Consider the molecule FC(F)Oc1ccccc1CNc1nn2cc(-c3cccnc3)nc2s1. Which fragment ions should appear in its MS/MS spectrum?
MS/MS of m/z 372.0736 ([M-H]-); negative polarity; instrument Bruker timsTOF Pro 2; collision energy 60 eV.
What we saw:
strong (>30%): 175.020
medium (5-30%): 93.034 [C6H5O-] 142.041 144.057 147.056 148.009 149.018 174.013
weak (<5%): 71.005 71.991 117.046 121.000 183.056
Ion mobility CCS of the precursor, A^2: 185.8
